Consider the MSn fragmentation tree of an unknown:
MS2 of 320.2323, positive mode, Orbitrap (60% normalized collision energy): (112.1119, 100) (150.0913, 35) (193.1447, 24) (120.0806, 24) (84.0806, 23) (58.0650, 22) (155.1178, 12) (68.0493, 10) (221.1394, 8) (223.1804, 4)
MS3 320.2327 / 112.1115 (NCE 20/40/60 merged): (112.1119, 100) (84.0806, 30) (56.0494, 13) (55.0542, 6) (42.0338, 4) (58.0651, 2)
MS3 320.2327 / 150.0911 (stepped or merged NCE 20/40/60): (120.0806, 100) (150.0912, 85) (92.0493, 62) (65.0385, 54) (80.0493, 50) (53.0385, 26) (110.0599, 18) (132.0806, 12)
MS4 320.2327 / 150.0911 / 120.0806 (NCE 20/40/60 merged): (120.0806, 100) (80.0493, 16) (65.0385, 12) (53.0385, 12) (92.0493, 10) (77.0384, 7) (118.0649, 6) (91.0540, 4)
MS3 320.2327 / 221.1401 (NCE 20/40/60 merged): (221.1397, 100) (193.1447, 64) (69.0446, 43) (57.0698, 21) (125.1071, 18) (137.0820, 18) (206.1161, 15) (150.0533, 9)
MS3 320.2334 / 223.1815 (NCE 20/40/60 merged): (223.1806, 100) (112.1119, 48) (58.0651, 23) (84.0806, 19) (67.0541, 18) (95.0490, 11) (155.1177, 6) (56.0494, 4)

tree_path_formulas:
C18H30N3O2+, minus C11H16N2O2 gives C7H14N+
C18H30N3O2+, minus C9H18N2O gives C9H12NO+, minus CH2O gives C8H10N+
C18H30N3O2+, minus C5H11N2 gives C13H19NO2+
C18H30N3O2+, minus C5H7NO gives C13H23N2O+
1. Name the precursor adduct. [M+H]+
2. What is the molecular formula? C18H29N3O2
3. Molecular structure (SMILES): CCN1CCCC1CNC(=O)CC1(n2cccc2)CCOCC1
